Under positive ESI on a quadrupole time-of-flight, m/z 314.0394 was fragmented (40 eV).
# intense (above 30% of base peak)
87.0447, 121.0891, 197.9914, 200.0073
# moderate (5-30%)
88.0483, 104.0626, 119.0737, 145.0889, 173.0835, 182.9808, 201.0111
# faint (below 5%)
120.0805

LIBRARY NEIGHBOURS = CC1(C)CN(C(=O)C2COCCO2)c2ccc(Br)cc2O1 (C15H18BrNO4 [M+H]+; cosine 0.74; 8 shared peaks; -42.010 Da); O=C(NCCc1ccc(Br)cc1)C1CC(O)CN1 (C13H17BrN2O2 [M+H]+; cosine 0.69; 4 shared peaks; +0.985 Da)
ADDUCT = [M+H]+
FORMULA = C13H16BrNO3
FRAGMENTS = 200.0073 C8H11BrN+, 197.9914 C8H9BrN+, 182.9808 C8H8Br+, 121.0891 C8H11N+, 87.0447 C4H7O2+
SMILES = Cc1cc(NC(=O)C2COCCO2)cc(C)c1Br
